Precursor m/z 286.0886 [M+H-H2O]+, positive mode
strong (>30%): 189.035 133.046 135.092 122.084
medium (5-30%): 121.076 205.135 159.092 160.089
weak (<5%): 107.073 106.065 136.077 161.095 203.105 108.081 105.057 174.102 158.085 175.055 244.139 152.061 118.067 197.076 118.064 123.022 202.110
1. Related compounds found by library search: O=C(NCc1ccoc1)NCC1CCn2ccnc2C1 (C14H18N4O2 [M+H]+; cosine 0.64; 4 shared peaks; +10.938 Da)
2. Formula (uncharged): C16H14FNO4
3. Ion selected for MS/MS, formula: C16H13FNO3+
4. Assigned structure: O=C(NCC1(C(=O)O)CC1)c1ccc(-c2ccc(F)cc2)o1
5. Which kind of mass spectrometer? Bruker timsTOF Pro 2
6. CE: 40 eV
7. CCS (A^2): 165.8
